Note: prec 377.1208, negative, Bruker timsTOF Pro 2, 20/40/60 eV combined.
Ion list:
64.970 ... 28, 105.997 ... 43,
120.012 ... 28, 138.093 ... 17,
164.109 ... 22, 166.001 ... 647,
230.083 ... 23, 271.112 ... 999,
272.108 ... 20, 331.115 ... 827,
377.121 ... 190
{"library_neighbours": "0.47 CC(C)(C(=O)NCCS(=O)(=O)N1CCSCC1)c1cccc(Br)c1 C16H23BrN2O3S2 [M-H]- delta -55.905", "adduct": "[M+HCOO]-", "formula": "C14H24N2O3S2", "fragments": "331.115 C14H23N2O3S2-, 271.112 C12H19N2O3S-, 166.001 C4H8NO2S2-", "rdbe": "4", "smiles": "C1C2CCC(C2)C1C(=O)NCCS(=O)(=O)N1CCSCC1"}
